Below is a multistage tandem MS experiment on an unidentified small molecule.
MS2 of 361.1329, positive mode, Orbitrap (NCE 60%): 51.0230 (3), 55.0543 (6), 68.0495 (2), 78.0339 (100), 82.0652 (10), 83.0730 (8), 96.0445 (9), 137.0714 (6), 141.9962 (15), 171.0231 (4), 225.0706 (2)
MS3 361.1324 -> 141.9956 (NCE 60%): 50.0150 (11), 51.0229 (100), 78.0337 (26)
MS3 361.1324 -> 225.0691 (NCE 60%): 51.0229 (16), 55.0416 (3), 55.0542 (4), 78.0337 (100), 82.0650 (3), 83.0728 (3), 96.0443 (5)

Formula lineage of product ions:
C17H21N4O3S+ -(C12H17N3O)-> C5H4NO2S+
C17H21N4O3S+ -(C7H8N2O)-> C10H13N2O2S+
Q: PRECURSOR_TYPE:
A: [M+H]+
Q: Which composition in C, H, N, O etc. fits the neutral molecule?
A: C17H20N4O3S
Q: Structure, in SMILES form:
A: O=S(=O)(c1cccnc1)N1CCC(COc2ccc(C3CC3)nn2)C1
